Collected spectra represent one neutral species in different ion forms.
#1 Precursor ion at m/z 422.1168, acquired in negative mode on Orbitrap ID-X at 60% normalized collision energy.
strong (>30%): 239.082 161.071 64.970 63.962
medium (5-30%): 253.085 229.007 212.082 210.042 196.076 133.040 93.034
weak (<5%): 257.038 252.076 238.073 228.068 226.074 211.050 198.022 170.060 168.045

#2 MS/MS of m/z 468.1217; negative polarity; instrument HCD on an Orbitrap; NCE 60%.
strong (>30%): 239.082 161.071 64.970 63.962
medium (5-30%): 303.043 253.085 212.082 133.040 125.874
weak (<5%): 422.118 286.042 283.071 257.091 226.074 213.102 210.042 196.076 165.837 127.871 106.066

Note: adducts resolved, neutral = 423.1241 from 422.1168 as [M-H]-, 423.1235 from 468.1217 as [M+HCOO]-.
{"formula": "C22H21N3O4S", "fragments": "from the [M+HCOO]- precursor, 303.043 C14H11N2O4S-; 239.082 C14H11N2O2-; 133.040 C7H5N2O-; 64.970 HO2S-; 63.962 O2S-", "smiles": "c12ncccc1Oc1ccc(S(=O)(=O)NCc3cccc(C)c3)cc1C(=O)N2CC"}
